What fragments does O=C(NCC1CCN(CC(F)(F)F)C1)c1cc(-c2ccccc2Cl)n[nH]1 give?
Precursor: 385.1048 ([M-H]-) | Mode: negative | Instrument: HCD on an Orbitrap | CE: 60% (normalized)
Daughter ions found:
strong (>30%): 65.014 [C3HN2-]
medium (5-30%): 40.019 [C2H2N-] 135.995 141.045 [C9H5N2-] 177.022
